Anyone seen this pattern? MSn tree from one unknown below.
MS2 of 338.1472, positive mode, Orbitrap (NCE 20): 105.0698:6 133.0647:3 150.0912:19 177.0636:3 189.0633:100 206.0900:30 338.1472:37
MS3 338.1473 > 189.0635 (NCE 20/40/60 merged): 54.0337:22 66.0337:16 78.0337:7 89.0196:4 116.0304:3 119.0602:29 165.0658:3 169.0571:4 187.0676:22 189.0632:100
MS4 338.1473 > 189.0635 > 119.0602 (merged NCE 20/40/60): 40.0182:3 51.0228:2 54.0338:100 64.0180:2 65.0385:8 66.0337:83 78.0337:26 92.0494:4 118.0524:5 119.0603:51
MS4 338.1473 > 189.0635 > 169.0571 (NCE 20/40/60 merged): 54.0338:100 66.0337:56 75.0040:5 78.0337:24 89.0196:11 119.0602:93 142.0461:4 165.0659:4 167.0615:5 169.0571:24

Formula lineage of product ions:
C17H19F3N3O+ -(C9H11NO)-> C8H8F3N2+ -(CHF3)-> C7H7N2+
C17H19F3N3O+ -(C9H11NO)-> C8H8F3N2+ -(FH)-> C8H7F2N2+
{"adduct": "[M+H]+", "formula": "C17H18F3N3O", "smiles": "C(Cc1ccccc1)C(=O)NCCc1nc(C)cc(C(F)(F)F)n1"}
